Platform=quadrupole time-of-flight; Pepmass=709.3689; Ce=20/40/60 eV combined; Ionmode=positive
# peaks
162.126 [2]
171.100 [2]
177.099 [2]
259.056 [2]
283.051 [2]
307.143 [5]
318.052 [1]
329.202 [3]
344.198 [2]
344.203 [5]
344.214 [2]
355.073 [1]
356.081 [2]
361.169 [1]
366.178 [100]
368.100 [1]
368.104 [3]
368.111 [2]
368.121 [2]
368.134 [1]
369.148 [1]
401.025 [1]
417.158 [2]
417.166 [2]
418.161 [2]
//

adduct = [2M+Na]+
neutral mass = 343.1896
precursor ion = C38H50N6NaO6+
fragments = 366.178 C19H25N3NaO3+
formula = C19H25N3O3
rdbe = 9
groups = ester; amide; benzene ring; pyrazole
smiles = CCOC(=O)c1ccc(CNC(=O)c2cn(CC)nc2C(C)C)cc1
